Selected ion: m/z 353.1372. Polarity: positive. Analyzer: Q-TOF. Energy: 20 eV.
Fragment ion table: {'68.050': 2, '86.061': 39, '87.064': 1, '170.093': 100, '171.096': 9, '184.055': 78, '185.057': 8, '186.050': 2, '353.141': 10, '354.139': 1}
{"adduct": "[M+H]+", "formula": "C14H20N6O3S", "smiles": "Cc1noc(C2CC(O)CN2C(=O)Nc2nnc(CC(C)C)s2)n1"}
